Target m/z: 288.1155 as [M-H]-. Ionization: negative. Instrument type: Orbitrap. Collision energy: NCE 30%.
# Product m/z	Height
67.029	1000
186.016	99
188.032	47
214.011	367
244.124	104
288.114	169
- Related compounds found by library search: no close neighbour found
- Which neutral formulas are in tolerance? C15H16FN3O2 (+0.4 ppm), C8H16FN9S (-2.0 ppm), C12H20ClF4N (+2.5 ppm); 13 CHNOPSFCl formulas within 5 ppm
- What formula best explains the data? C15H16FN3O2
- Major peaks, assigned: 244.124 C14H15FN3-; 67.029 C3H3N2-
- Proper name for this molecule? 3-(4-(1H-PYRAZOL-1-YL)PIPERIDIN-1-YL)-5-FLUOROBENZOIC ACID
- Top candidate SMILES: O=C(O)c1cc(F)cc(N2CCC(n3cccn3)CC2)c1
